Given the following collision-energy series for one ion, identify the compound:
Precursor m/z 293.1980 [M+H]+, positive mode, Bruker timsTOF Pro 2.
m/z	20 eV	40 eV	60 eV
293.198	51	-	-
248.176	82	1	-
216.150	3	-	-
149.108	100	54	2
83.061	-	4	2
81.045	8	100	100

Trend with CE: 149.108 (C9H13N2+) dominant early, 81.045 (C4H5N2+) dominant late.
- Main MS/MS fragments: 248.176 C14H22N3O+, 149.108 C9H13N2+, 81.045 C4H5N2+
- Proposed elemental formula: C15H24N4O2
- Connectivity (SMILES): COC1CC(C(N)=O)N(Cc2ccn(C3CCCC3)n2)C1
